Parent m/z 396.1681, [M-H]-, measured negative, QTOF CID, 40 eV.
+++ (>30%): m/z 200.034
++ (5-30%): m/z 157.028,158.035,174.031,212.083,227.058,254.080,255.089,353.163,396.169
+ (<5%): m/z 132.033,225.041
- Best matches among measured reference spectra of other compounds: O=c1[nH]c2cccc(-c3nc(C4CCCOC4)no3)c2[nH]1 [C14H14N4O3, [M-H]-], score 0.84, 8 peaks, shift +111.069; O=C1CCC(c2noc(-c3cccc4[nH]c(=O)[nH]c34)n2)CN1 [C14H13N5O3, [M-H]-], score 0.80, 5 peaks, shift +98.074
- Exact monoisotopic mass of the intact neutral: 397.1750
- Determine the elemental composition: C20H23N5O4
- Deduce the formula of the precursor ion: C20H22N5O4-
- Note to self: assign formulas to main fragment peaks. 353.163 C19H21N4O3-, 255.089 C13H11N4O2-, 227.058 C11H7N4O2-
- What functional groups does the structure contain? lactam; benzene ring; imidazole
- SMILES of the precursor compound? O=C1CCC(c2noc(-c3cccc4[nH]c(=O)[nH]c34)n2)CN1CC1CCOCC1
